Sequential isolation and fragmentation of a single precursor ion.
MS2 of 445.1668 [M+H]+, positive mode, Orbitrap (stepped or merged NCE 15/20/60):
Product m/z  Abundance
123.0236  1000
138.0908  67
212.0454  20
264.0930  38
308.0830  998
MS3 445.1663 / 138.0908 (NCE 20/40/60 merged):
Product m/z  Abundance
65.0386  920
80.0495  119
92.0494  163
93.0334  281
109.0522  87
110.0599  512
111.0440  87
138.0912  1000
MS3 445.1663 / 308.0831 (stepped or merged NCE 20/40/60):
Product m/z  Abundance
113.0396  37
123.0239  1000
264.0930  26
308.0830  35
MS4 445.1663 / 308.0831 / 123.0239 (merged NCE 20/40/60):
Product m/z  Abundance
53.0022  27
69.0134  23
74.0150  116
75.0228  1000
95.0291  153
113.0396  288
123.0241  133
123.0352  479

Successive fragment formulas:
C25H22FN4O3+, minus C17H10FN3O2 gives C8H12NO+
C25H22FN4O3+, minus C8H11NO gives C17H11FN3O2+, minus C10H7N3O gives C7H4FO+
Give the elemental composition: C25H21FN4O3
Which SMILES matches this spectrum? CCOc1ccc(NC(=O)c2cnn(-c3ccccc3)c2NC(=O)c2ccccc2F)cc1
